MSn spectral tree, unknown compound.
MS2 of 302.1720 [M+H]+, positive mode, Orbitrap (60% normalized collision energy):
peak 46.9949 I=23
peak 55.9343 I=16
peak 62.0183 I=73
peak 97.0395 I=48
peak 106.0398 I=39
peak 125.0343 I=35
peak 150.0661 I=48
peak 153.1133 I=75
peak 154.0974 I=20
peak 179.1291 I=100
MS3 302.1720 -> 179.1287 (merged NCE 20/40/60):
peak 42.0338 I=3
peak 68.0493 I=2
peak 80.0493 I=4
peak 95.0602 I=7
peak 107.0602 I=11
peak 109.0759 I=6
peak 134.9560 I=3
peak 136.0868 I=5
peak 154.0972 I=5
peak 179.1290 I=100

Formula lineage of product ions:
C14H20N7O+ -(C5H5N3O)-> C9H15N4+
Q: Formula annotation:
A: C14H19N7O
Q: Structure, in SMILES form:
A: c12ncnn1CC(C)CN2C(=O)c1cn(CC2CCC2)nn1
